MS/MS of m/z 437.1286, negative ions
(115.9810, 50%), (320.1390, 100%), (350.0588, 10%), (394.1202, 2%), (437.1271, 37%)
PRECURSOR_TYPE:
[M-H]-
Possible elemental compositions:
C22H22N4O4S (-0.7 ppm), C21H20FN6O2P (-2.4 ppm), C13H22N6O11 (+2.8 ppm), C16H25Cl2F5N4 (-4.0 ppm), C11H23F4N8O2PS (+4.6 ppm); 131 CHNOPSFCl formulas within 5 ppm
Based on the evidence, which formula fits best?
C22H22N4O4S
Product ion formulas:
350.0588 C18H12N3O3S-; 320.1390 C19H18N3O2-; 115.9810 C3H2NO2S-
Any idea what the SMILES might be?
O=C1Nc2ccc(CN3C(=O)CSC3=O)cc2C1=Cc1cc(CN2CCOCC2)c[nH]1
Which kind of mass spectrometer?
Orbitrap ID-X
Energy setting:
NCE 20
